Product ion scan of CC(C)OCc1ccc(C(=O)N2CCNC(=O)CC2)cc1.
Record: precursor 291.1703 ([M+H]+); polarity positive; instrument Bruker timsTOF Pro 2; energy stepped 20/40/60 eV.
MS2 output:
high, over 30%: 177.092 [C11H13O2+]. mid, 5 to 30%: 89.039 [C7H5+],91.055 [C7H7+],107.050 [C7H7O+],135.045 [C8H7O2+],231.114 [C13H15N2O2+]. low, up to 5%: 77.040 [C6H5+],79.055 [C6H7+],119.050 [C8H7O+].
CCS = 177.3
